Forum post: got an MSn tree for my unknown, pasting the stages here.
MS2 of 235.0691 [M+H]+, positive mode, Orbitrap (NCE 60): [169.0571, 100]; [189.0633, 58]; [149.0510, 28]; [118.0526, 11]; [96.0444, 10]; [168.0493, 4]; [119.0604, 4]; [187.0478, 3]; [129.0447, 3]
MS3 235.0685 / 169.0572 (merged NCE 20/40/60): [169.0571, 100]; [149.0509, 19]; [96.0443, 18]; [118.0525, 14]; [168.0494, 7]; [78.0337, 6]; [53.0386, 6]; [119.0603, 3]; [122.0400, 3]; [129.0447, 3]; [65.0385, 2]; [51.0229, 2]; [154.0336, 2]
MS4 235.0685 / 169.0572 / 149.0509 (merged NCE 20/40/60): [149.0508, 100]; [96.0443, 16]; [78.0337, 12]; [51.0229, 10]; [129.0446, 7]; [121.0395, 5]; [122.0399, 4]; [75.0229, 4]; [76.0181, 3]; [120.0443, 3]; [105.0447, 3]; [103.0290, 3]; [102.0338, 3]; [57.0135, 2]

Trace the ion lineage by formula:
C9H10F3N2O2+, minus CH3FO2 gives C8H7F2N2+, minus FH gives C8H6FN2+
formula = C9H9F3N2O2
smiles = O=C(O)C1CCCn2cc(C(F)(F)F)nc21
